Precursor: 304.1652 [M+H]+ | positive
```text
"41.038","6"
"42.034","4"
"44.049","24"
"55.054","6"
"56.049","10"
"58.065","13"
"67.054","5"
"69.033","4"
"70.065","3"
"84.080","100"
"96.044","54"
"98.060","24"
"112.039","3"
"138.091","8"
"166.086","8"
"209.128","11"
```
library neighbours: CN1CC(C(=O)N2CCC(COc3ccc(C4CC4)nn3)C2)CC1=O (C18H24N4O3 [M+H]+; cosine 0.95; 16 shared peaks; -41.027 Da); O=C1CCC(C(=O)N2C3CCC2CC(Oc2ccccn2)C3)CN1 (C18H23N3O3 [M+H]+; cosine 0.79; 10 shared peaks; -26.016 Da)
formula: C16H21N3O3
groups: amide; lactam; pyridine; piperidine
smiles: CN1CC(C(=O)N2CCC(Oc3ccccn3)CC2)CC1=O
instrument: Orbitrap ID-X
collision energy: 60% (normalized)
